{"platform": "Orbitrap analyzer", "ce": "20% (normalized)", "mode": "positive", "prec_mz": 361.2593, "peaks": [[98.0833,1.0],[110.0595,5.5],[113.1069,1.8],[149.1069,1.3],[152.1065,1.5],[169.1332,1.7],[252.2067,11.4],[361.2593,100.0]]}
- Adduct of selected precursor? [M+H]+
- Which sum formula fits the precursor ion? C20H33N4O2+
- Assign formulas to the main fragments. 252.2067 C14H26N3O+, 110.0595 C6H8NO+
- Neutral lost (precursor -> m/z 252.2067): C6H7NO
- Which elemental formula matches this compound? C20H32N4O2
- Which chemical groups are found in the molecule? tertiary amine, piperidine, piperazine, alkyne
- Molecular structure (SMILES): Cc1noc(C)c1CN1CCC(OCC#CCN2CCN(C)CC2)CC1
